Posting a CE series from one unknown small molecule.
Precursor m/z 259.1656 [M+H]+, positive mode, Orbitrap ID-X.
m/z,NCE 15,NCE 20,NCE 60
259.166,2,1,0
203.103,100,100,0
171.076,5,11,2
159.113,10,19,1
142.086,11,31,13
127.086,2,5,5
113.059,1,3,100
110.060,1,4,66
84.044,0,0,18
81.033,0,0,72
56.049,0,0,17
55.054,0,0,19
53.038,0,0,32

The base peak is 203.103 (C8H15N2O4+) when the collision energy is low and 113.059 (C6H9O2+) when it is high.
Formula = C12H22N2O4
Smiles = COC(=O)C1CNCCC1NC(=O)OC(C)(C)C
